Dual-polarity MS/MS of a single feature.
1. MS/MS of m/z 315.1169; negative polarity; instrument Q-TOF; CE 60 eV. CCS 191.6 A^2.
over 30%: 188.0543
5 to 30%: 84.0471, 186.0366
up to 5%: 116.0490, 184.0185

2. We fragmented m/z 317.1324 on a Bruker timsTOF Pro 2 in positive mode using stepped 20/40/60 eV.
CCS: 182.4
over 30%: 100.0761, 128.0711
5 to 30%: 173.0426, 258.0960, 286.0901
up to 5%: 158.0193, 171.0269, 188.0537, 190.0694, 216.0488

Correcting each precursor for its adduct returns 316.1242 from 315.1169 as [M-H]-, 316.1251 from 317.1324 as [M+H]+.
Candidate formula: C17H20N2O2S. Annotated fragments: from the [M-H]- precursor, 188.0543 C11H10NS-, 116.0490 C8H6N-, 84.0471 C4H6NO-. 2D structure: CNC(=O)CCCC(=O)Nc1cccc(-c2sccc2C)c1.
